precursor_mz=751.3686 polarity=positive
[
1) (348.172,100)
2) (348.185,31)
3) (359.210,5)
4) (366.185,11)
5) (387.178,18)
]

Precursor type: [2M+Na]+. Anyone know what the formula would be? C21H24N4O2. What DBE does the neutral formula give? 12. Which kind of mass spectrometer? Bruker timsTOF Pro 2. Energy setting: 60 eV. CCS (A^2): 273.3.
